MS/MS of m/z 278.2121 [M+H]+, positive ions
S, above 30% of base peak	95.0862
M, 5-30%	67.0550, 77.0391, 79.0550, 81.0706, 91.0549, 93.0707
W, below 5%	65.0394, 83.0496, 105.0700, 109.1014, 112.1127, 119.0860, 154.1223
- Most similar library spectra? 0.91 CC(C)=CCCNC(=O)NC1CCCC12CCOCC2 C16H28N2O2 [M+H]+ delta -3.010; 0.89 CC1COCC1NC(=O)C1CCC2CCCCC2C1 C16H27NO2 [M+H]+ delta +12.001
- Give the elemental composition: C17H27NO2
- Interpreted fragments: 95.0862 C7H11+, 91.0549 C7H7+, 81.0706 C6H9+, 79.0550 C6H7+, 67.0550 C5H7+
- What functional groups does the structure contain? amide
- 2D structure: C=CCC1(NC(=O)CC2CC3CCC2C3)CCOCC1
- Instrument: Bruker timsTOF Pro 2
- CE: 60 eV
- Collision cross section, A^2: 167.3
